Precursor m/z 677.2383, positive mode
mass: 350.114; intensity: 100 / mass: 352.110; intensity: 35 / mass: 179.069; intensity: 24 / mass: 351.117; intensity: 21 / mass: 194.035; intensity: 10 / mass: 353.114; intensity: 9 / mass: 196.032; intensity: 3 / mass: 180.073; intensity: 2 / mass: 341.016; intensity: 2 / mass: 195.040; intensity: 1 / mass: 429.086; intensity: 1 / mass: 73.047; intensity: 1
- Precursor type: [2M+Na]+
- What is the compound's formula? C16H22ClNO4
- Fragment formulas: 194.035 C8H10ClNNaO+; 179.069 C8H12NaO3+
- What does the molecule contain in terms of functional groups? carboxylic acid; amide; benzene ring; aryl chloride
- Enter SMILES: CCOc1c(Cl)cccc1NC(=O)CC(CC)(CC)C(=O)O
- Which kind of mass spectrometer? Bruker timsTOF Pro 2
- CE: 40 eV
- CCS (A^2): 241.8
